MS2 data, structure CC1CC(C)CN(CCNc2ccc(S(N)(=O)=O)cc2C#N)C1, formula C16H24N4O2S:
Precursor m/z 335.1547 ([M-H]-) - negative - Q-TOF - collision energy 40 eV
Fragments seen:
77.967|4 <NO2S->
78.973|2 <HNO2S->
79.981|11 <H2NO2S->
129.046|30 <C8H5N2->
131.049|100
144.057|9
179.999|10 <C7H4N2O2S->
193.008|82 <C8H5N2O2S->
195.010|28 <C7H5N3O2S->
208.018|50 <C8H6N3O2S->
209.027|29
256.184|7 <C16H22N3->
335.156|76 <C16H23N4O2S->
Ion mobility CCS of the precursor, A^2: 186.7
